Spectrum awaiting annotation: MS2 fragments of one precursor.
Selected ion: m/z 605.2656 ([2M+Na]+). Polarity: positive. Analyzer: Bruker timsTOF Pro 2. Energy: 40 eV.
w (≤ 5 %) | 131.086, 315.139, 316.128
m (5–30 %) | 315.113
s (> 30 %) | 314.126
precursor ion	C36H34N6NaO2+
formula	C18H17N3O
smiles	CC1CN(Cc2cccc(C#N)c2)c2ccccc2NC1=O
